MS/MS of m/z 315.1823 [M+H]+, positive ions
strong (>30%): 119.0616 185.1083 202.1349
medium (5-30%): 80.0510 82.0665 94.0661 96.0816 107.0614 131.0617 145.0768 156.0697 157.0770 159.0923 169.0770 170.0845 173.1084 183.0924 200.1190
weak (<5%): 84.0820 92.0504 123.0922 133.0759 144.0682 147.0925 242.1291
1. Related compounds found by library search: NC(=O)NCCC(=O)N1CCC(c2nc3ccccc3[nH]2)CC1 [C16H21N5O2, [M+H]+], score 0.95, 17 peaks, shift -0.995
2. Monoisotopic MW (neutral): 314.1743
3. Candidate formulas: C12H25F3N4S (-0.6 ppm), C17H22N4O2 (+2.4 ppm), C16H27ClN2O2 (-3.4 ppm), C14H26N4O2S (-8.4 ppm); 28 CHNOPSFCl formulas within 10 ppm
4. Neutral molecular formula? C17H22N4O2
5. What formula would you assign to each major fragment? 202.1349 C12H16N3+; 185.1083 C12H13N2+; 170.0845 C11H10N2+; 169.0770 C11H9N2+; 157.0770 C10H9N2+; 119.0616 C7H7N2+; 107.0614 C6H7N2+; 82.0665 C5H8N+
6. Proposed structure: CCC(=O)NCC(=O)N1CCC(c2nc3ccccc3[nH]2)CC1
7. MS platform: Bruker timsTOF Pro 2
8. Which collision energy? 60 eV
9. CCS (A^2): 172.3
